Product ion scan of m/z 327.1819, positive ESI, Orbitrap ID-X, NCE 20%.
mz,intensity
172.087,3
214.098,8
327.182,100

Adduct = [M+H]+
Neutral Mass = 326.1743
Formula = C18H22N4O2
Smiles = O=C(C1CN(c2cnc3ccccc3n2)CCO1)N1CCCCC1
